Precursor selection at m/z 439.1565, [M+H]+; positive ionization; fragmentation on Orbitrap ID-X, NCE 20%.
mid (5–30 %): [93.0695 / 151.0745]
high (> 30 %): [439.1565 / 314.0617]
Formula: C20H27ClN4O3S
Smiles: COc1ccc(Cl)cc1S(=O)(=O)N1C2CCC1CC(n1cc(C(C)(C)C)nn1)C2
